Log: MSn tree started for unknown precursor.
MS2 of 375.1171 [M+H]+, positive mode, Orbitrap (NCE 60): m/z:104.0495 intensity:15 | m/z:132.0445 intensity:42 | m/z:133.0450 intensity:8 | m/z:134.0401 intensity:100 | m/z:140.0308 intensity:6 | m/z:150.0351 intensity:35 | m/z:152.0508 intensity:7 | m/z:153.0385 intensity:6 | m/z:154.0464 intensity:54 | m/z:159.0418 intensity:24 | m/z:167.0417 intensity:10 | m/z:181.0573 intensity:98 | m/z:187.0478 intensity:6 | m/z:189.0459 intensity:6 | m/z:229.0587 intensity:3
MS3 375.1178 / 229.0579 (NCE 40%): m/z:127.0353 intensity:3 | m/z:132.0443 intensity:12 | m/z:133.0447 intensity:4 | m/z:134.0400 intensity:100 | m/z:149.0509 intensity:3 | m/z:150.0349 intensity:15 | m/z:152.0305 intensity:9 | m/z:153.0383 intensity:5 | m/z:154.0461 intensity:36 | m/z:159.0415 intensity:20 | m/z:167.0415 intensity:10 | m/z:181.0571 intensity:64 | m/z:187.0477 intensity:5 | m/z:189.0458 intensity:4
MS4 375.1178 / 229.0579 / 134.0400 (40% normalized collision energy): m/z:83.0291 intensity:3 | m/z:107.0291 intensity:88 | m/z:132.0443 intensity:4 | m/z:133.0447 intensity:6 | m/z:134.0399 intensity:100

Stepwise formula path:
C17H14F3N6O+, minus C7H6N4 gives C10H8F3N2O+, minus C2H3F2NO gives C8H5FN+
Formula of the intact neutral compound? C17H13F3N6O
In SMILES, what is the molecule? O=C(Cn1nnc(-c2ccccc2)n1)NN=Cc1ccccc1C(F)(F)F
